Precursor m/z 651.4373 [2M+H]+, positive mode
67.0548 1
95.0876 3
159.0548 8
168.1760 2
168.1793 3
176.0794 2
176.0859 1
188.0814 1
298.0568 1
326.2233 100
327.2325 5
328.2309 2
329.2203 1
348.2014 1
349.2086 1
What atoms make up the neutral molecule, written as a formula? C20H27N3O
Annotated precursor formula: C40H55N6O2+
Inferred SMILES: O=C(Cc1n[nH]c2ccccc12)N1CCCC1CC1CCCCC1
Instrument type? Bruker timsTOF Pro 2
Energy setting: stepped 20/40/60 eV
